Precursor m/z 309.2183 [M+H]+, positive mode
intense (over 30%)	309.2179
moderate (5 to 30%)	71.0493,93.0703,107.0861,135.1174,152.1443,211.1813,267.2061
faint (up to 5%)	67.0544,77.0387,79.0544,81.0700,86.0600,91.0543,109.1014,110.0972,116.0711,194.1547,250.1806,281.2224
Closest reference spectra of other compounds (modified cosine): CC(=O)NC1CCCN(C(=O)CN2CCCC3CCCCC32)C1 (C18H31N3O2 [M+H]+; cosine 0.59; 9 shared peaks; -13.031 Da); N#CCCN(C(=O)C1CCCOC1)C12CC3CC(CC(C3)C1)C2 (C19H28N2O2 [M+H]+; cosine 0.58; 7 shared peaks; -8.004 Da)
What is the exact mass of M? 308.2100
Which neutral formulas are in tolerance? C10H28N8OS (+1.1 ppm), C17H28N2O3 (+3.3 ppm), C17H31ClF2 (+9.0 ppm), C22H28O (-9.7 ppm); 15 CHNOPSFCl formulas within 10 ppm
Which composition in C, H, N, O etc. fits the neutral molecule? C17H28N2O3
Main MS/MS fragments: 267.2061 C15H27N2O2+, 211.1813 C12H23N2O+, 152.1443 C10H18N+, 135.1174 C10H15+, 107.0861 C8H11+, 93.0703 C7H9+, 79.0544 C6H7+, 71.0493 C4H7O+
Parent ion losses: C2H2O (ketene) to 267.2061
Structure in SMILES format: CC(=O)NC(C)CC1CC2CCC(C1)N2C(=O)C1CCCO1
Compound: N-{1-[8-(oxolane-2-carbonyl)-8-azabicyclo[3.2.1]octan-3-yl]propan-2-yl}acetamide
MS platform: Bruker timsTOF Pro 2
Energy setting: 20/40/60 eV combined
Collision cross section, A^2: 170.1
